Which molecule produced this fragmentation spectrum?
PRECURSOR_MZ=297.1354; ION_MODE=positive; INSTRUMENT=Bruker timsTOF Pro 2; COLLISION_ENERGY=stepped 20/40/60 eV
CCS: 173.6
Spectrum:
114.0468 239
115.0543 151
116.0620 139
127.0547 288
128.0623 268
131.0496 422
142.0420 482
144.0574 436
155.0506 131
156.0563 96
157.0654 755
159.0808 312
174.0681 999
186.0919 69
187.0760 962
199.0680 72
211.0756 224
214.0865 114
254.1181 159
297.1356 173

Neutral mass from [M+H]+: 297.1354 - 1.0073 = 296.1281 Da.
Of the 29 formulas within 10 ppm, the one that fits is C16H16N4O2 (+2.7 ppm, RDBE 11).
Assign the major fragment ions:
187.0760 C12H11O2+, loss of C4H6N4
159.0808 C11H11O+, loss of C5H6N4O
157.0654 C11H9O+, loss of C5H8N4O
131.0496 C9H7O+, loss of C7H10N4O
127.0547 C10H7+, loss of C6H10N4O2
Rough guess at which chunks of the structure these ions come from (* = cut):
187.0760 *COc1ccc2ccc(OC)cc2c1
159.0808 *c1ccc2ccc(OC)cc2c1
157.0654 *c1ccc2ccc(OC)cc2c1
127.0547 *c1ccc2ccc(*)cc2c1
Match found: C16H16N4O2 / n1nnn(C2CC2)c1COc1ccc2ccc(OC)cc2c1
